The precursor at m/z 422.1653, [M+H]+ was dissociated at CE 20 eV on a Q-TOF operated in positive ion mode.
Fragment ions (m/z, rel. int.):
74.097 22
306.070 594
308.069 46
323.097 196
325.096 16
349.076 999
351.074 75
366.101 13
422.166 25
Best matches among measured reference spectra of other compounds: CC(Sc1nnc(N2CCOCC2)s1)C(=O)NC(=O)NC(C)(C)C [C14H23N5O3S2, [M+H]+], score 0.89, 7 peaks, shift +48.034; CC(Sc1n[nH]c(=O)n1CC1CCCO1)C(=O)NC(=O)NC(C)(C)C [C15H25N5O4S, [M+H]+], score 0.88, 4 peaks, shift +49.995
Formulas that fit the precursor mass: C22H20F5N3 (+0.7 ppm), C19H24FN5O3S (-0.9 ppm), C22H23N5O2S (+1.8 ppm), C13H26F3N5O5S (-6.3 ppm), C13H30F2N5O2PS2 (+8.0 ppm); 157 CHNOPSFCl formulas within 10 ppm
Neutral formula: C22H23N5O2S
Identify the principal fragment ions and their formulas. 349.076 C18H13N4O2S+; 323.097 C17H15N4OS+; 306.070 C17H12N3OS+
Which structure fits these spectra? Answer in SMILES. CC(C)(C)NC(=O)NC(=O)CSc1nnc(-c2ccccc2)c(-c2ccccc2)n1
